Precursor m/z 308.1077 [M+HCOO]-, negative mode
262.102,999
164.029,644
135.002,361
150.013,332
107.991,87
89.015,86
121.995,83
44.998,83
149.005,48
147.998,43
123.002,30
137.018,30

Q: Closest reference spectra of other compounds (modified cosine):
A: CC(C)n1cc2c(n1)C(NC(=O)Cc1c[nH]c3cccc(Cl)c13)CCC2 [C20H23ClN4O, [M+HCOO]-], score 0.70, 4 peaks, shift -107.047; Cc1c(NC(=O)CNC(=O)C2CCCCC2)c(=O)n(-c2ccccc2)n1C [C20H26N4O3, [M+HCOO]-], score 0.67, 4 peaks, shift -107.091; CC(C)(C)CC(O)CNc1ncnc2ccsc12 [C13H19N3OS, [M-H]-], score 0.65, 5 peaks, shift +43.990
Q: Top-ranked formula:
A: C13H17N3OS
Q: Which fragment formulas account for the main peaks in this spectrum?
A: 262.102 C13H16N3OS-, 164.029 C7H6N3S-, 135.002 C6H3N2S-
Q: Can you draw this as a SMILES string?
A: OC1(CNc2ncnc3sccc23)CCCCC1
Q: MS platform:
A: Orbitrap ID-X, MSn scans merged into one pseudo-MS2
Q: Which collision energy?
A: stepped or merged NCE 15/20/40/60
